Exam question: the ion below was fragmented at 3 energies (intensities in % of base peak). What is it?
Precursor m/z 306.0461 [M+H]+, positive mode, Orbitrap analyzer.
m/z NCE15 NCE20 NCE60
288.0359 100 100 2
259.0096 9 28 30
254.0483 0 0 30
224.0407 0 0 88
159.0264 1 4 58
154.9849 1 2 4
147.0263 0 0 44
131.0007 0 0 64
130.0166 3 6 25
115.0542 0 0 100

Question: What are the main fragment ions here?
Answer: 288.0359 C14H11ClN3S+, 159.0264 C10H7S+, 147.0263 C9H7S+, 130.0166 C4H5ClN3+
Question: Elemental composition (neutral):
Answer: C14H12ClN3OS
Question: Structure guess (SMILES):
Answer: OC(CNc1ncc(Cl)cn1)c1csc2ccccc12
